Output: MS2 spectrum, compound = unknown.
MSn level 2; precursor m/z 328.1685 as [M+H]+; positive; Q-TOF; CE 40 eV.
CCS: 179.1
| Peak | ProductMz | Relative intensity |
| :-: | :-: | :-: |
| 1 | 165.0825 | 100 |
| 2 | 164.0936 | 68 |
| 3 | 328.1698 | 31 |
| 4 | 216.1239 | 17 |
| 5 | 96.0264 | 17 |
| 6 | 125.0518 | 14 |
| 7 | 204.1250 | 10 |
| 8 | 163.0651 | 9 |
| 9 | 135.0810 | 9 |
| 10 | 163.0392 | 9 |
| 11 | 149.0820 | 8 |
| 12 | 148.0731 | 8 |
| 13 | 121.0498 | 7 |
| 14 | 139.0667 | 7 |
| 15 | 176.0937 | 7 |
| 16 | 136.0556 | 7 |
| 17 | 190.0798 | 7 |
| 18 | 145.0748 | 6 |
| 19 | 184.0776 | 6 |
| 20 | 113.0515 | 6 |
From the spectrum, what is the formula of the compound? C16H18FN7. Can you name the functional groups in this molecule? pyridine, pyrrolidine, aryl fluoride. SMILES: C1CC(Nc2ccc3nnc(CC)n3n2)CN1c1ncccc1F.
